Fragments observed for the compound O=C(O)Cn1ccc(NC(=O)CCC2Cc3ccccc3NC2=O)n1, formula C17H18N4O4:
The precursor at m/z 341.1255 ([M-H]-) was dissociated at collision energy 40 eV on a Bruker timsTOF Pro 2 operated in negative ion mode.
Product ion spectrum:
158.0610:999[C10H8NO-] 146.0612:942[C9H8NO-] 144.0454:538[C9H6NO-] 200.0718:197[C12H10NO2-] 96.0571:167[C4H6N3-] 150.0672:109[C7H8N3O-] 81.0341:84[C5H5O-] 172.0777:63[C11H10NO-] 94.0415:51[C4H4N3-] 217.0986:47[C12H13N2O2-] 128.0497:46[C9H6N-] 182.0605:40[C12H8NO-]
